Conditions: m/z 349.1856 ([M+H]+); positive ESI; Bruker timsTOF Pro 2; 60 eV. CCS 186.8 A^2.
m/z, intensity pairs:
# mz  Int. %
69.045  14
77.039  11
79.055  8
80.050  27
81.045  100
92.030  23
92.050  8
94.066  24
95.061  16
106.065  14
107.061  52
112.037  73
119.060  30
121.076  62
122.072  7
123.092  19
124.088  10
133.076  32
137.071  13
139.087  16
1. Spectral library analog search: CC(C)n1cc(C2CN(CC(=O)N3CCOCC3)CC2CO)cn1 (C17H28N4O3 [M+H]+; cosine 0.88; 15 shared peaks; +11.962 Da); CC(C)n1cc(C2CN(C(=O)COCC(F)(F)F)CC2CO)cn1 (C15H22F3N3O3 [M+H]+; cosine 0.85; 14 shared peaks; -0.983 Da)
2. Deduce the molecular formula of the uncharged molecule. C15H23F3N4O2
3. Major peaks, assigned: 133.076 C8H9N2+, 121.076 C7H9N2+, 119.060 C7H7N2+, 112.037 C3H5F3N+, 81.045 C4H5N2+
4. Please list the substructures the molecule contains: amide, alcohol, tertiary amine, pyrrolidine, pyrazole, trifluoromethyl
5. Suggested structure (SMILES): CC(C)n1cc(C2CN(CC(=O)NCC(F)(F)F)CC2CO)cn1
